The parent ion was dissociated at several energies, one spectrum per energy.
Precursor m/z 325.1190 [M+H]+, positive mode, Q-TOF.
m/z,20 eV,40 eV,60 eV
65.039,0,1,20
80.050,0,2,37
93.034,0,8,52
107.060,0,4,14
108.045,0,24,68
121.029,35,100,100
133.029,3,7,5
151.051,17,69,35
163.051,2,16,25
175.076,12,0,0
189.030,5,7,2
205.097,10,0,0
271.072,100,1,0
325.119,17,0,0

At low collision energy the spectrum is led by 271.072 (C14H11N2O4+); at high energy, 121.029 (C7H5O2+) takes over.
Fragments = 271.072 C14H11N2O4+, 175.076 C11H11O2+, 151.051 C7H7N2O2+, 121.029 C7H5O2+, 108.045 C6H6NO+, 107.060 C6H7N2+, 93.034 C6H5O+, 65.039 C5H5+
Formula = C18H16N2O4
Smiles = o1c(=O)[nH]c2cc(NC(=O)c3ccccc3OCC3CC3)ccc12
